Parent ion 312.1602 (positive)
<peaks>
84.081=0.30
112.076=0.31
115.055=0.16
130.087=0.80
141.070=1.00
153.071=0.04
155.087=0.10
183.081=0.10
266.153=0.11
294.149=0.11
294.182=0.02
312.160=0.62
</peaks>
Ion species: [M+H]+
Mass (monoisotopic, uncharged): 311.1521
Best-fit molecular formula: C19H21NO3
Major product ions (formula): 294.149 C19H20NO2+, 266.153 C18H20NO+, 183.081 C13H11O+, 155.087 C12H11+, 141.070 C11H9+, 130.087 C6H12NO2+, 112.076 C6H10NO+, 84.081 C5H10N+
Loss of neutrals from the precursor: H2O (water) to 294.149, CH2O2 (formic acid (or H2O + CO)) to 266.153
Which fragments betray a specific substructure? 84.081 = tetrahydropyridinium (piperidine type)
Annotated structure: O=C(O)C1CCCN(C(=O)CCc2ccc3ccccc3c2)C1
Instrument: Bruker timsTOF Pro 2
Which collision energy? 20/40/60 eV combined
CCS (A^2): 174.9
